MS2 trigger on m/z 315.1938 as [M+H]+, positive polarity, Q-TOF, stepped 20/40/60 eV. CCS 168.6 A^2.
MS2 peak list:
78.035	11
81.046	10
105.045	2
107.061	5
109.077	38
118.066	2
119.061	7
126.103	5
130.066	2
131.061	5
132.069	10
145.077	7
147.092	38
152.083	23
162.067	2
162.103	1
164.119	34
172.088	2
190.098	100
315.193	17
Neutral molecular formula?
C16H22N6O
Identified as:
3-[3-(1H-pyrazol-1-yl)propyl]-1-[1-(pyridin-2-yl)pyrrolidin-3-yl]urea
SMILES:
O=C(NCCCn1cccn1)NC1CCN(c2ccccn2)C1
